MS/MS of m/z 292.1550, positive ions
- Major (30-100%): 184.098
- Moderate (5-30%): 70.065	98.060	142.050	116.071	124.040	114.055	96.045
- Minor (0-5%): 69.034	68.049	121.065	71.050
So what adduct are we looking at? [M+H]+. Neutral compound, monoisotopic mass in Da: 291.1471. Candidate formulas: C13H22FNO5 (-1.6 ppm), C16H21NO4 (+2.3 ppm), C10H22N5O3P (+5.8 ppm); 17 CHNOPSFCl formulas within 10 ppm. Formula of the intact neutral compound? C16H21NO4. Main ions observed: 184.098 C9H14NO3+; 142.050 C6H8NO3+; 116.071 C5H10NO2+; 98.060 C5H8NO+; 70.065 C4H8N+. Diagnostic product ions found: 70.065 = pyrrolinium (proline/pyrrolidine immonium). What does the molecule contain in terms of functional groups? carboxylic acid, amide, benzene ring, pyrrolidine. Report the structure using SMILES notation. Cc1cccc(OCCCC(=O)N2CCC(C(=O)O)C2)c1. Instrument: Bruker timsTOF Pro 2. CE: 40 eV. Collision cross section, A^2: 172.7.
